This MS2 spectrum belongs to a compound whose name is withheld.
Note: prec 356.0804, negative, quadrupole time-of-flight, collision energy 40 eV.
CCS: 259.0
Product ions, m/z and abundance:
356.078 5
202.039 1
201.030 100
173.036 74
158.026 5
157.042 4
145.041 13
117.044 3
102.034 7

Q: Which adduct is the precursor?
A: [M-H]-
Q: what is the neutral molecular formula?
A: C18H16ClN3O3
Q: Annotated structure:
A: CN(Cc1ccc(Cl)cc1)C(=O)Cn1c(=O)[nH]c(=O)c2ccccc21
